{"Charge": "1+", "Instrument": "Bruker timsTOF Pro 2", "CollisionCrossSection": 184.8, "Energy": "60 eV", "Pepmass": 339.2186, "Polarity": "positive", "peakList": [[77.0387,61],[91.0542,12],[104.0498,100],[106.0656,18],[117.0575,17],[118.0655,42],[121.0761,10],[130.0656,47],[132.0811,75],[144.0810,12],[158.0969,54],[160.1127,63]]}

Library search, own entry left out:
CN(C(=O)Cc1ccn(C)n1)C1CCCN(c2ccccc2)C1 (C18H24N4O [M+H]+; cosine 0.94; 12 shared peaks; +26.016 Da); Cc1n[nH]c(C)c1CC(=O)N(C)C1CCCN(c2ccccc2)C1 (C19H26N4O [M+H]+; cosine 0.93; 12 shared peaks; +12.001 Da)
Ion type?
[M+H]+
So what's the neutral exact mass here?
338.2107
So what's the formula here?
C20H26N4O
What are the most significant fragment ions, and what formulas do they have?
160.1127 C11H14N+, 158.0969 C11H12N+, 132.0811 C9H10N+, 104.0498 C7H6N+, 77.0387 C6H5+
Which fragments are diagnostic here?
77.0387 = phenyl
SMILES:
CN(C)c1ccnc(C(=O)N(C)C2CCCN(c3ccccc3)C2)c1
